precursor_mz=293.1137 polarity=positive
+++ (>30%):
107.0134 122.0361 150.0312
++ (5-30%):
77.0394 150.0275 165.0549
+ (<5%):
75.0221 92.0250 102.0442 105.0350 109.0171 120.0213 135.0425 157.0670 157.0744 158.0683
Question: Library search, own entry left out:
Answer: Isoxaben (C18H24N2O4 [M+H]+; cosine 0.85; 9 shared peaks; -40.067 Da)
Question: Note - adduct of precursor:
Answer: [M+H]+
Question: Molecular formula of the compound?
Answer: C14H16N2O5
Question: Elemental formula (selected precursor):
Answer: C14H17N2O5+
Question: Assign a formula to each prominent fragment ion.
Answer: 165.0549 C9H9O3+, 150.0312 C8H6O3+, 122.0361 C7H6O2+, 109.0171 C5H3NO2+, 77.0394 C6H5+
Question: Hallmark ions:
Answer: 105.0350 = benzoyl, 77.0394 = phenyl
Question: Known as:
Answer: N-(2,6-dioxopiperidin-3-yl)-2,6-dimethoxybenzamide
Question: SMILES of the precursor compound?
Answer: COc1cccc(OC)c1C(=O)NC1CCC(=O)NC1=O
Question: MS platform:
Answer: Bruker timsTOF Pro 2
Question: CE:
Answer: 60 eV
Question: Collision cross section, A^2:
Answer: 163.3
